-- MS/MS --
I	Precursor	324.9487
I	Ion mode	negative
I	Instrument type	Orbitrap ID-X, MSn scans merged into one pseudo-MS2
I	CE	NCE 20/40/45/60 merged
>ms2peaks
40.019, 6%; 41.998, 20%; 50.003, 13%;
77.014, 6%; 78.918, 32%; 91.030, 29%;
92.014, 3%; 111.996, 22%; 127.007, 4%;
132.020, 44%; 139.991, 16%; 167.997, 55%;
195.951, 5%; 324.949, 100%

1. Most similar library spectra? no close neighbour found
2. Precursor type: [M-H]-
3. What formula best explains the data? C11H8BrClN4O
4. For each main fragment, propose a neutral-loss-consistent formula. 167.997 C6H3ClN3O-; 132.020 C6H2N3O-; 78.918 Br-
5. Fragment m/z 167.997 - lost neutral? C5H4BrN
6. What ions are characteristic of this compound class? 78.918 = bromide, 41.998 = cyanate
7. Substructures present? amide; pyridine; aryl chloride; aryl bromide
8. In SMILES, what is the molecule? O=C(NNc1cccc(Cl)n1)c1cncc(Br)c1
9. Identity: 5-bromo-N'-(6-chloro-2-pyridinyl)nicotinohydrazide
